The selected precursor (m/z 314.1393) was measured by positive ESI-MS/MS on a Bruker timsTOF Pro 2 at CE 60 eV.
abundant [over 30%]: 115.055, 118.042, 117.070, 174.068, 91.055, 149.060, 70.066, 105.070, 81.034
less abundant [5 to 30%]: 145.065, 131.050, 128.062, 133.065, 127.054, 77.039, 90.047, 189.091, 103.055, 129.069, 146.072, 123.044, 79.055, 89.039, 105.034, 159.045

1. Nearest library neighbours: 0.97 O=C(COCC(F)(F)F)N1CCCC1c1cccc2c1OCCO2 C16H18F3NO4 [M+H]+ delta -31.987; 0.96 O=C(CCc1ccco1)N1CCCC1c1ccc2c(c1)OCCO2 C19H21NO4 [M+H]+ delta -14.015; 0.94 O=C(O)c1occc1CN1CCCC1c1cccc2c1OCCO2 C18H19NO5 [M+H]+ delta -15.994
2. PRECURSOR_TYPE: [M+H]+
3. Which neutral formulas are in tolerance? C11H16F5N5 (-1.8 ppm), C18H19NO4 (+2.0 ppm), C13H20ClN5O2 (+4.7 ppm), C19H20FNS (+6.3 ppm), C18H20ClN3 (-8.1 ppm); 37 CHNOPSFCl formulas within 10 ppm
4. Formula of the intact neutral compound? C18H19NO4
5. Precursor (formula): C18H20NO4+
6. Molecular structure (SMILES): O=C(Cc1ccoc1)N1CCCC1c1cccc2c1OCCO2
